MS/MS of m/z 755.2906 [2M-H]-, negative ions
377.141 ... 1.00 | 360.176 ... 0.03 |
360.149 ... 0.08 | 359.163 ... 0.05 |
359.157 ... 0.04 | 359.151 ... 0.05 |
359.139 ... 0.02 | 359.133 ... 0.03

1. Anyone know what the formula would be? C21H19FN4O2
2. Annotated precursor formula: C42H37F2N8O4-
3. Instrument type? Bruker timsTOF Pro 2
4. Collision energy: 40 eV
5. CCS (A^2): 275.1
